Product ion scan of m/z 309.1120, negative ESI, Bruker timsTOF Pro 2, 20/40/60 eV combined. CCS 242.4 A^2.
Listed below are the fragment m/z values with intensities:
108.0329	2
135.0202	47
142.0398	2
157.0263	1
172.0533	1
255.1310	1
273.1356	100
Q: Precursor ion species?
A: [M+Cl]-
Q: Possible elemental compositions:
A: C14H26OS2 (+0.3 ppm), C14H18N4O2 (-1.4 ppm), C12H23N2O3P (-7.4 ppm), C13H23ClN2O2 (-8.1 ppm); 15 CHNOPSFCl formulas within 10 ppm
Q: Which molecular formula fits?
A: C14H18N4O2
Q: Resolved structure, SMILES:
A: Cn1cc(C(=O)Nc2ccncc2O)c(C(C)(C)C)n1
Q: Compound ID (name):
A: 3-tert-butyl-N-(3-hydroxypyridin-4-yl)-1-methyl-1H-pyrazole-4-carboxamide
